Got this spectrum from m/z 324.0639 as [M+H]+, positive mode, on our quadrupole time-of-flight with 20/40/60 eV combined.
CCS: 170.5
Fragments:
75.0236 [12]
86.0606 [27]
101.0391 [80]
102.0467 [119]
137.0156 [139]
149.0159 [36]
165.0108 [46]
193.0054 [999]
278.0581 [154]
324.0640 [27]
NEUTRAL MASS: 323.0561
PRECURSOR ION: C15H15ClNO5+
FRAGMENTS: 278.0581 C14H13ClNO3+; 193.0054 C10H6ClO2+; 137.0156 C8H6Cl+
NEUTRAL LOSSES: CH2O2 (formic acid (or H2O + CO)) to 278.0581
FORMULA: C15H14ClNO5
RDBE: 9
GROUPS: carboxylic acid; amide; benzene ring; morpholine; furan; aryl chloride
NAME: 4-(5-chloro-3-methyl-1-benzofuran-2-carbonyl)morpholine-3-carboxylic acid
SMILES: Cc1c(C(=O)N2CCOCC2C(=O)O)oc2ccc(Cl)cc12
